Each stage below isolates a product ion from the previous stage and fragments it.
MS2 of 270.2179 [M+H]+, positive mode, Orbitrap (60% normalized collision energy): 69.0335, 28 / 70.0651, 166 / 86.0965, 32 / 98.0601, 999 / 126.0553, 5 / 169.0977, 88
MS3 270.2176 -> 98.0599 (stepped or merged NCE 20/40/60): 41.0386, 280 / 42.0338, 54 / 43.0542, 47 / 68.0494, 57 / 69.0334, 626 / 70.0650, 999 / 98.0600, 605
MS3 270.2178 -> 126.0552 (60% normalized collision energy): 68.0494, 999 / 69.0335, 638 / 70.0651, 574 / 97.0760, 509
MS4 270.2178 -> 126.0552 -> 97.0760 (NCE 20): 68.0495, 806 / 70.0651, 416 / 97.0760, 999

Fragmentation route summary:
C14H28N3O2+ -(C9H20N2O)-> C5H8NO+
C14H28N3O2+ -(C8H20N2)-> C6H8NO2+
Formula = C14H27N3O2
Smiles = CC(C)N(CCNC(=O)CN1CCCC1=O)C(C)C
Name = pramiracetam
